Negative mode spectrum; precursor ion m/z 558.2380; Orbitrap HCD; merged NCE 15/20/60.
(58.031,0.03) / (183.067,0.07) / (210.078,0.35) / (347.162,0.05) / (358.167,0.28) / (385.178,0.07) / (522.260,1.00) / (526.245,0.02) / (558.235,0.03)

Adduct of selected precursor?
[M+Cl]-
Which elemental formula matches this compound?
C30H33N7O2
Major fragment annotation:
522.260 C30H32N7O2-; 347.162 C19H19N6O-; 210.078 C11H8N5-; 183.067 C10H7N4-
Please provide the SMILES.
C=CC(=O)N1CCCC(n2nc(-c3cccc(C(=O)Nc4ccc(C(C)C)c(C)c4)c3)c3c(N)ncnc32)C1
What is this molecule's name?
Discontinued See A191400
